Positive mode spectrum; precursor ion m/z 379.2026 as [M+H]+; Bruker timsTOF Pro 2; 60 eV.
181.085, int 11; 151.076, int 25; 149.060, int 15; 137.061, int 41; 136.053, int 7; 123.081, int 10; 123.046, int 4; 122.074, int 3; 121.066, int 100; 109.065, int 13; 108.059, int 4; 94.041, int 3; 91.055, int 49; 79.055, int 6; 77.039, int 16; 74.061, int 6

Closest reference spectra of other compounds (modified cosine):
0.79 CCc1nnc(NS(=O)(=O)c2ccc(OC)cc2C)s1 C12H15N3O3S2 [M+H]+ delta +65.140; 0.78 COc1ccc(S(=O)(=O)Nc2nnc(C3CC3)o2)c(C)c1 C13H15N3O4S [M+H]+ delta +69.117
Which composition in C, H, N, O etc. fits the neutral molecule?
C23H26N2O3
Proposed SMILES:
COCOc1ccc(OC)cc1CN1CC=C(c2c[nH]c3ccccc23)CC1
